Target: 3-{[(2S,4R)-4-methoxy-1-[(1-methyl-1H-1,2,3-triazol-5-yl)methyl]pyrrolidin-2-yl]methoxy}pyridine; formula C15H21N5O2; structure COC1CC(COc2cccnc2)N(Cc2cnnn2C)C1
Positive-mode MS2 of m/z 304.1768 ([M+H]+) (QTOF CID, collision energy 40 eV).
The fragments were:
strong (>30%): 68.0507 71.0501 79.0553 96.0561 97.0533 106.0659 108.0815 112.0764 137.1081 138.0920 140.1077 221.1290
medium (5-30%): 77.0397 80.0503 82.0297 82.0658 96.0448 139.0887 149.1081 209.1394
Ion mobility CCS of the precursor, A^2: 167.5
